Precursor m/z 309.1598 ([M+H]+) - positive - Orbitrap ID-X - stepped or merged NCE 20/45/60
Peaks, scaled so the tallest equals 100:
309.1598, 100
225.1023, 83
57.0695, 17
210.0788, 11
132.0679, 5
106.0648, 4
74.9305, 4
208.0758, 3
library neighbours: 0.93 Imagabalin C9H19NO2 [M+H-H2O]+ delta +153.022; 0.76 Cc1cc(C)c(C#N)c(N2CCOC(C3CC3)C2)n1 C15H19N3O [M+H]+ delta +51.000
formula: C19H20N2O2
precursor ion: C19H21N2O2+
fragments: 225.1023 C14H13N2O+; 210.0788 C13H10N2O+; 106.0648 C7H8N+; 57.0695 C4H9+
rdbe: 11
smiles: Cc1c(NC(=O)CC(C)C)cccc1-c1nc2ccccc2o1
